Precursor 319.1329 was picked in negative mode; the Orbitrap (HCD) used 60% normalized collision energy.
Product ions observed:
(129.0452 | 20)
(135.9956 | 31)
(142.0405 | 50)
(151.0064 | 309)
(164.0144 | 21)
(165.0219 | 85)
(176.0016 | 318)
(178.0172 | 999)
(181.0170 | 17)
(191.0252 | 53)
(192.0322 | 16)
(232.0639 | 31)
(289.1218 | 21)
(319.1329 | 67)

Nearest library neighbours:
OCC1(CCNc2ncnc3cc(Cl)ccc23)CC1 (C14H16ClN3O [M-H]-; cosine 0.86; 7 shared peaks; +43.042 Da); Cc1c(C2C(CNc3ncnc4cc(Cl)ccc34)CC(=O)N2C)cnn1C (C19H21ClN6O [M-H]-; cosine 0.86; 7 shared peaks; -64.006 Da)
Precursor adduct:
[M-H]-
Based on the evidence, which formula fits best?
C16H21ClN4O
Annotated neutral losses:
C4H9NO (morpholine) to 232.0639
SMILES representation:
Clc1ccc2c(NCCCCN3CCOCC3)ncnc2c1
